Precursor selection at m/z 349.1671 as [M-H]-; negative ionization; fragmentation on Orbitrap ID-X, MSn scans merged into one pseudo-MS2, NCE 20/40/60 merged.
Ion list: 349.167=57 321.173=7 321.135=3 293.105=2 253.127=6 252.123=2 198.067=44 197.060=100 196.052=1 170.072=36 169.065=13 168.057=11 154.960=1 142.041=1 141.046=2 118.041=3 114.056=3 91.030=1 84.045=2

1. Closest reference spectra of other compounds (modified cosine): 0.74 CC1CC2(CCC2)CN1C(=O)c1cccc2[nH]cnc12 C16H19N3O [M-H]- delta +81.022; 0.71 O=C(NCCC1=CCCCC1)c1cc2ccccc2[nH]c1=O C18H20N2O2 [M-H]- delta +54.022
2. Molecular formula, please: C20H22N4O2
3. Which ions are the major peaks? 198.067 C11H8N3O-; 197.060 C11H7N3O-; 170.072 C10H8N3-; 169.065 C10H7N3-; 168.057 C10H6N3-
4. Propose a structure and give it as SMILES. c1(-c2ccco2)nc2ccc(NC(=O)CC3CC4CCC(C3)N4)cc2[nH]1
